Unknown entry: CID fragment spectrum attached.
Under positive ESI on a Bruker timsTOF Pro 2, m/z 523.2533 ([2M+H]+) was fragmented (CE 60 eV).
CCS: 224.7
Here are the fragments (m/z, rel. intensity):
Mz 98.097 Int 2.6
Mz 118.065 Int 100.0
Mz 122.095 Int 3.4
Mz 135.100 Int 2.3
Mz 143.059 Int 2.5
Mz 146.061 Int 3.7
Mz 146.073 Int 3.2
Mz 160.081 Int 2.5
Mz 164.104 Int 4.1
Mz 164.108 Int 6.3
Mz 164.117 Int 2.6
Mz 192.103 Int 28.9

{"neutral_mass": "261.1226", "precursor_ion": "C24H31N10O4+", "fragments": "192.103 C11H14NO2+, 164.108 C10H14NO+, 146.061 C9H8NO+, 122.095 C8H12N+, 118.065 C8H8N+", "formula": "C12H15N5O2", "rdbe": "8", "groups": "amide, benzene ring", "smiles": "CCOCC(=O)Nc1ccc(Cc2nnn[nH]2)cc1", "name": "2-ethoxy-N-{4-[(1H-1,2,3,4-tetrazol-5-yl)methyl]phenyl}acetamide"}
